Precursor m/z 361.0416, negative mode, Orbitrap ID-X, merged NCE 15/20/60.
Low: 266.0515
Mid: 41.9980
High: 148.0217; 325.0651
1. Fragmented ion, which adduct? [M+Cl]-
2. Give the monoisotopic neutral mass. 326.0725
3. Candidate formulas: C8H18Cl2F2N4O3 (-0.6 ppm), C17H14N2O3S (-1.0 ppm), C11H20Cl2N4OS (-4.0 ppm); 45 CHNOPSFCl formulas within 5 ppm
4. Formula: C17H14N2O3S
5. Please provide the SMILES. c1cc(C(=O)OC)ccc1NC(=O)c1ccc2nc(C)sc2c1
6. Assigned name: 4-[[(2-methyl-1,3-benzothiazol-6-yl)-oxomethyl]amino]benzoic acid methyl ester
